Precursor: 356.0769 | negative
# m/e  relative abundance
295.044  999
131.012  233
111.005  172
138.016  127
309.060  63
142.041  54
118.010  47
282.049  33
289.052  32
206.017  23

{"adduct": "[M-H]-", "candidate_formulas": "C17H10F3N5O (+1.2 ppm), C12H20ClNO9 (+4.2 ppm), C15H20Cl2F3NO (-9.0 ppm), C9H11F4N7O4 (+9.3 ppm); 99 CHNOPSFCl formulas within 10 ppm", "formula": "C17H10F3N5O", "smiles": "Cc1nc(NC(=O)c2c(F)cc(F)cc2F)n(-c2ccc(C#N)cc2)n1", "instrument": "Bruker timsTOF Pro 2", "collision_energy": "40 eV", "ccs": "177.8"}
